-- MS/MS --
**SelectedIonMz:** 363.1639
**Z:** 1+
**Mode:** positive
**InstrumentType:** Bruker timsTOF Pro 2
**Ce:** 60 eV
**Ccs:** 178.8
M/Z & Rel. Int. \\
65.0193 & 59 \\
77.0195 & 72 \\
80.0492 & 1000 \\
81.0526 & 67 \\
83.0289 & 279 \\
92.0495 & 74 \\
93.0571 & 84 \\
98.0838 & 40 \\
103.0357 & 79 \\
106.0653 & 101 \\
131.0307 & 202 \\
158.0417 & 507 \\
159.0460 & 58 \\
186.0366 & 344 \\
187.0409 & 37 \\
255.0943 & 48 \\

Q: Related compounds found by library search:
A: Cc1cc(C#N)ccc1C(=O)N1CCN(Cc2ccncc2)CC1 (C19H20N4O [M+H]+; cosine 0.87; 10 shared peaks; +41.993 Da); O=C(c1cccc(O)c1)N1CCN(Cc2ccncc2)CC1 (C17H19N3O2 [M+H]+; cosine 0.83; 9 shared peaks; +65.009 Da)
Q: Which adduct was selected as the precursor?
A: [M+H]+
Q: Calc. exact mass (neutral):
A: 362.1554
Q: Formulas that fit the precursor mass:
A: C18H20F2N4O2 (+3.3 ppm), C13H21ClF2N8 (+5.7 ppm), C17H22N4O5 (-6.6 ppm), C19H32Cl2S (-9.8 ppm); 79 CHNOPSFCl formulas within 10 ppm
Q: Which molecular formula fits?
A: C18H20F2N4O2
Q: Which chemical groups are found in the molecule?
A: amide; tertiary amine; pyridine; piperazine
Q: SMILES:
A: c1cc(CN2CCN(C(=O)c3ccnc(OCC(F)F)c3)CC2)ccn1
